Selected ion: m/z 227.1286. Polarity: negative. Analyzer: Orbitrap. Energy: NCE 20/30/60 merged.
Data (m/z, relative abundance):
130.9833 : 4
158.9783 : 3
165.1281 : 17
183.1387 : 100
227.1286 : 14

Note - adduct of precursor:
[M-H]-
Composition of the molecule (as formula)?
C12H20O4
Rings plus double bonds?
3
Chemical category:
Lipids and lipid-like molecules > Fatty Acyls > Fatty acids and conjugates
Predicted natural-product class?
Fatty acids > Fatty Acids and Conjugates
Which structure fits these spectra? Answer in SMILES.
O=C(O)C=CCCCCCCCCC(=O)O
Name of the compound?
Traumatic acid
